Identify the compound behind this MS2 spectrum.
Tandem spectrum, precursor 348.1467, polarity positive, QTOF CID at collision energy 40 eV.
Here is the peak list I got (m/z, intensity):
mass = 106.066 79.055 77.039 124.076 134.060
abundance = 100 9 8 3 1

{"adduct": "[M+H]+", "formula": "C19H17N5O2", "smiles": "Cc1cnc(-c2nc(-c3cccc(-n4c(C)c[nH]c4=O)c3)no2)c(C)c1"}
